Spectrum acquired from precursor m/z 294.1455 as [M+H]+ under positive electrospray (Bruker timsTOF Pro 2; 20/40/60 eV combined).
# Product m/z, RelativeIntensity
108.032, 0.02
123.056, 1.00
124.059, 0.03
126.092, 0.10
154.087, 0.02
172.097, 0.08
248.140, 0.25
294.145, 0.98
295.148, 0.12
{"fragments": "248.140 C13H18N3O2+, 172.097 C8H14NO3+, 126.092 C7H12NO+, 123.056 C6H7N2O+", "formula": "C14H19N3O4", "rdbe": "7", "smiles": "C(C)c1cc(C(=O)N2CC3COCCC3(C(=O)O)C2)n[nH]1"}
